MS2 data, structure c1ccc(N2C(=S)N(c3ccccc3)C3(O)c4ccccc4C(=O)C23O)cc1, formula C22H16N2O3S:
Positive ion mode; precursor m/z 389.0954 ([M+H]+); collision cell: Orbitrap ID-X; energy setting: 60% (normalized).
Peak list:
Mz 77.0383 Int 8 "C6H5+"
Mz 92.0492 Int 9 "C6H6N+"
Mz 93.0570 Int 52 "C6H7N+"
Mz 94.0648 Int 100 "C6H8N+"
Mz 95.0488 Int 22
Mz 104.0492 Int 80 "C7H6N+"
Mz 105.0332 Int 8 "C7H5O+"
Mz 105.0445 Int 7
Mz 109.0105 Int 9
Mz 110.0181 Int 2
Mz 111.0260 Int 30
Mz 119.0602 Int 3
Mz 133.0282 Int 46 "C8H5O2+"
Mz 136.0214 Int 63 "C7H6NS+"
Mz 158.0235 Int 8 "C9H4NO2+"
Mz 180.0809 Int 3 "C13H10N+"
Mz 195.0917 Int 17 "C13H11N2+"
Mz 208.0758 Int 12 "C14H10NO+"
Mz 227.0642 Int 3 "C13H11N2S+"
Mz 236.0709 Int 32 "C15H10NO2+"
